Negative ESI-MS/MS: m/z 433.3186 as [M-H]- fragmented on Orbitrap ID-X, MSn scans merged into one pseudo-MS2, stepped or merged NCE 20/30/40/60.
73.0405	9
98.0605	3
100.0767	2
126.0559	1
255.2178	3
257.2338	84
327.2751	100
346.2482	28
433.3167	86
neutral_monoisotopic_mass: 434.3257
Assigned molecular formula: C24H42N4O3
Class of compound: Carboxylic acids and derivatives / Amino acids, peptides, and analogues
Structure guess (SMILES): CCCC(=O)NC(Cc1ccc(O)cc1)C(=O)NCCCCCCCNCCCCN
Which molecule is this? Philanthotoxin-74
